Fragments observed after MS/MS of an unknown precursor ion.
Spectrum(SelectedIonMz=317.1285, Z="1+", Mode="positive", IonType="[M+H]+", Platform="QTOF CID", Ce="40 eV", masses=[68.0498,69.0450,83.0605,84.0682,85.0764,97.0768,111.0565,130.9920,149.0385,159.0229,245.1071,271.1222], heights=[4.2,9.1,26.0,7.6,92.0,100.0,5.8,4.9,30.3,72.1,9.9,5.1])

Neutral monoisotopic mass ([M+H]+): 317.1285 - 1.0073 = 316.1212 Da
formula_candidates=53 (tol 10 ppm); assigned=C12H20N4O4S; error=+2.2 ppm; rdbe=5
The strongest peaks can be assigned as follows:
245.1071 C9H17N4O2S+, loss of C3H4O2
159.0229 C5H7N2O2S+, loss of C7H14N2O2
97.0768 C5H9N2+, loss of C7H12N2O4S
85.0764 C4H9N2+, loss of C8H12N2O4S
83.0605 C4H7N2+, loss of C8H14N2O4S
Parts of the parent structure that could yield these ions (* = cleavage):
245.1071 *N1CCN(S(=O)(=O)c2cnn(CC)c2)CC1
159.0229 *S(=O)(=O)c1cnn(CC)c1
97.0768 *c1cnn(CC)c1
85.0764 *N1CCN(*)CC1
With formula C12H20N4O4S, the structure that explains the spectrum is CCn1cc(S(=O)(=O)N2CCN(C(=O)C(C)O)CC2)cn1.
